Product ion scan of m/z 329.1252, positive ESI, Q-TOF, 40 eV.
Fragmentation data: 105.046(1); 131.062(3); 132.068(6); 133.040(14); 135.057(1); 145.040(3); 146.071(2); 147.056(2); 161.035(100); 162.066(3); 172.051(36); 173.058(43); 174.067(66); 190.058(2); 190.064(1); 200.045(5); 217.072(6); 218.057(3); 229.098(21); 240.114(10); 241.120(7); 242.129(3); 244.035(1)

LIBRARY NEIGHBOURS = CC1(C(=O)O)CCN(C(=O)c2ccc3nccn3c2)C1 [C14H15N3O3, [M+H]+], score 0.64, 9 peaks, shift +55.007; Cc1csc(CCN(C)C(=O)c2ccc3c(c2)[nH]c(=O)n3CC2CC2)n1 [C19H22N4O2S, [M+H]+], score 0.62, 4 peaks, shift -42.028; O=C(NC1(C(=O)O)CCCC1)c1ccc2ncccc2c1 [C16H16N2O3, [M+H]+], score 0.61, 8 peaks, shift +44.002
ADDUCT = [M+H-NH3]+
CANDIDATE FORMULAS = C17H15N9 (-1.6 ppm), C16H19N5O4 (+2.2 ppm), C14H24FN5S2 (-3.6 ppm), C14H16FN9O (-5.0 ppm), C13H29ClFN3S2 (-8.9 ppm); 54 CHNOPSFCl formulas within 10 ppm
FORMULA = C16H19N5O4
PRECURSOR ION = C16H17N4O4+
FRAGMENTS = 240.114 C14H14N3O+; 229.098 C13H13N2O2+; 217.072 C10H9N4O2+; 174.067 C9H8N3O+; 172.051 C9H6N3O+; 161.035 C8H5N2O2+; 133.040 C7H5N2O+; 132.068 C8H8N2+
SMILES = NC(=O)C(NC(=O)c1ccc2c(c1)[nH]c(=O)n2C1CCCC1)C(N)=O
